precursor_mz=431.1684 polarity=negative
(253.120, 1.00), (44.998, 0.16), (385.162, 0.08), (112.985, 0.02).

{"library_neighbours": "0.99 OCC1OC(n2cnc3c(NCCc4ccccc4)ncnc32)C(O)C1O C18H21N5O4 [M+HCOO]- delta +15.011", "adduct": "[M+HCOO]-", "candidate_formulas": "C18H22N6O4 (-0.1 ppm), C12H28Cl2N8O2 (-2.7 ppm), C14H29F2N4O2PS (-3.9 ppm), C15H29ClF2N4OS (-4.3 ppm); 48 CHNOPSFCl formulas within 5 ppm", "formula": "C18H22N6O4", "fragments": "385.162 C18H21N6O4-", "neutral_losses": "CH2O2 (formic acid from the adduct) to 385.162", "groups": "alcohol, aniline nitrogen, benzene ring, imidazole, pyrimidine", "smiles": "Nc1ccc(CCNc2ncnc3c2ncn3C2OC(CO)C(O)C2O)cc1", "name": "APNEA", "instrument": "Orbitrap ID-X", "collision_energy": "NCE 20"}
